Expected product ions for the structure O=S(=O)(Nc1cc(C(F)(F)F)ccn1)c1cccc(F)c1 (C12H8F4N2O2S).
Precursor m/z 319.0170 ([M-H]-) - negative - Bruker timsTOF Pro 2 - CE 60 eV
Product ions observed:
| m/z | rel. int. |
|---|---|
| 195.034 | 5 |
| 161.033 | 100 |
| 159.018 | 33 |
| 141.027 | 13 |
| 134.041 | 6 |
| 134.023 | 45 |
| 114.016 | 10 |
| 111.024 | 5 |
| 101.015 | 5 |
| 100.006 | 13 |
| 92.996 | 4 |
| 74.004 | 8 |
CCS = 160.2
